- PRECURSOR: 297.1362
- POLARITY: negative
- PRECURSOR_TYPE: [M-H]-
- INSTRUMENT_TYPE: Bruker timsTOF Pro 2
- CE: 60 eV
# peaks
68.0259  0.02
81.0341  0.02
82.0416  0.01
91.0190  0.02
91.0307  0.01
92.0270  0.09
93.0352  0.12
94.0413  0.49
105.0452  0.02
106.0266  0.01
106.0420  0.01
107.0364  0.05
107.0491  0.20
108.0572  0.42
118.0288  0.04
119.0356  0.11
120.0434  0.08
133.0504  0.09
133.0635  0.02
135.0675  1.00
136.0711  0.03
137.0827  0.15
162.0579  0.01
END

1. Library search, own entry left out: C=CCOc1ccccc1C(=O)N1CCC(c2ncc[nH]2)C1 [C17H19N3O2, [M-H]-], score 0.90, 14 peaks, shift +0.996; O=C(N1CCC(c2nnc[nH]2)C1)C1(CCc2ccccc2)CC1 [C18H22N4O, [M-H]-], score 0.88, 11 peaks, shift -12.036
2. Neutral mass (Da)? 298.1430
3. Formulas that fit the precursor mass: C9H18N10S (-0.6 ppm), C8H20ClFN8O (+0.7 ppm), C16H18N4O2 (+1.7 ppm), C12H24ClFN2O3 (-8.3 ppm); 28 CHNOPSFCl formulas within 10 ppm
4. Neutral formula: C16H18N4O2
5. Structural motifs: amide; benzene ring; pyrrolidine
6. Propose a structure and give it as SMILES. C1C(c2nnc[nH]2)CCN1C(=O)c1ccccc1OCC=C
